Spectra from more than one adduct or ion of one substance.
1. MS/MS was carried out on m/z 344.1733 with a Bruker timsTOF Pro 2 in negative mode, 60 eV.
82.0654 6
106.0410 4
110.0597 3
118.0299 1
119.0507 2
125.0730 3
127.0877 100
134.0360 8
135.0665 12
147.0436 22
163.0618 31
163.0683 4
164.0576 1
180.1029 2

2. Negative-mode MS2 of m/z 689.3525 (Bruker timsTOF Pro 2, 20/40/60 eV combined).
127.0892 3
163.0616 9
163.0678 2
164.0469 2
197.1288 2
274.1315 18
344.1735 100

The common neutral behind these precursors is 345.1806 from 344.1733 as [M-H]-; 345.1799 from 689.3525 as [2M-H]-.
{"formula": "C17H23N5O3", "fragments": "from the [2M-H]- precursor, 344.1735 C17H22N5O3-; 274.1315 C13H16N5O2-; 127.0892 C6H11N2O-", "name": "1-butanoyl-N-{[3-(furan-2-yl)-1H-1,2,4-triazol-5-yl]methyl}piperidine-2-carboxamide", "smiles": "CCCC(=O)N1CCCCC1C(=O)NCc1nc(-c2ccco2)n[nH]1"}
